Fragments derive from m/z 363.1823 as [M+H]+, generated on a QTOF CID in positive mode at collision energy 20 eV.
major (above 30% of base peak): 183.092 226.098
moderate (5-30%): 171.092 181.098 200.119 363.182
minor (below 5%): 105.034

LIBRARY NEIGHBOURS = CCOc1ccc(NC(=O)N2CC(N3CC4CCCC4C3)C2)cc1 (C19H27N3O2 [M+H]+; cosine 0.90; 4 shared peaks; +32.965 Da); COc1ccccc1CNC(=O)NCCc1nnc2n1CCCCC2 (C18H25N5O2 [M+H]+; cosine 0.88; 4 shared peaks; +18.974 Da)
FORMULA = C21H22N4O2
FRAGMENTS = 226.098 C13H12N3O+; 200.119 C12H14N3+; 183.092 C12H11N2+; 181.098 C9H13N2O2+; 171.092 C11H11N2+
SMILES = CCOc1ccc(NC(=O)N2CCc3[nH]cnc3C2c2ccccc2)cc1
